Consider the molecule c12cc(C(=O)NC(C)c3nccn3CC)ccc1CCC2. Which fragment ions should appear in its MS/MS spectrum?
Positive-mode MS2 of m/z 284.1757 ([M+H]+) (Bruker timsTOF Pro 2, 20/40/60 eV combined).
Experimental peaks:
#mz | Relative intensity | label
91.055 | 6 | C7H7+
95.061 | 30 | C5H7N2+
97.077 | 2 | C5H9N2+
115.055 | 15 | C9H7+
117.071 | 13 | C9H9+
123.093 | 100 | C7H11N2+
145.066 | 31 | C10H9O+
284.177 | 42 | C17H22N3O+
